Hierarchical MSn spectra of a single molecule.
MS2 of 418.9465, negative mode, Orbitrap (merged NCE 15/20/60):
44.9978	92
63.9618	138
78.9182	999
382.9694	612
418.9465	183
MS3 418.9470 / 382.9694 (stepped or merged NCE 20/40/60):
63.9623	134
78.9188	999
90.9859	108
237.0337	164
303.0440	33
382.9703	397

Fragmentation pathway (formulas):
C14H13BrClN2O4S-, minus ClH gives C14H12BrN2O4S-
1. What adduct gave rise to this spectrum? [M+Cl]-
2. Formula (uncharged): C14H13BrN2O4S
3. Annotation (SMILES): c1(C(=O)Nc2cccc(N3CCCS3(=O)=O)c2)ccc(Br)o1
